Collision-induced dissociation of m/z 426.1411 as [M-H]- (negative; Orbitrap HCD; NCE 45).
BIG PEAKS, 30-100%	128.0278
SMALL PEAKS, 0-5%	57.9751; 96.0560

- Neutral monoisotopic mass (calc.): 427.1478
- what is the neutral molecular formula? C21H22FN5O2S
- Which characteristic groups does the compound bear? tertiary amine; aniline nitrogen; benzene ring; piperazine; furan; thiazole; aryl fluoride
- Tentative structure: CCc1nc2sc(C(c3ccco3)N3CCN(c4ccccc4F)CC3)c(O)n2n1
